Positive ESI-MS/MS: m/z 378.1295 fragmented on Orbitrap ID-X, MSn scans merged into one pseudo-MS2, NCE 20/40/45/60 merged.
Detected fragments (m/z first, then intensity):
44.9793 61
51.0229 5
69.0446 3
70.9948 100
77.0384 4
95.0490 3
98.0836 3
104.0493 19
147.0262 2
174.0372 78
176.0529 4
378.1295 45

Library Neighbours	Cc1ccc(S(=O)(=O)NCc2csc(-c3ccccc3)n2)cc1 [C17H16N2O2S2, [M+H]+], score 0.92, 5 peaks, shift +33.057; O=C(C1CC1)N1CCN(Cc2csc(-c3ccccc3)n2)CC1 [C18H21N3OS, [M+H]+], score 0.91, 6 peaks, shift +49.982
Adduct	[M+H]+
Neutral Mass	377.1232
Formula	C18H23N3O2S2
Name	1-(cyclopropanesulfonyl)-4-[(2-phenyl-1,3-thiazol-4-yl)methyl]-1,4-diazepane
Smiles	O=S(=O)(C1CC1)N1CCCN(Cc2csc(-c3ccccc3)n2)CC1
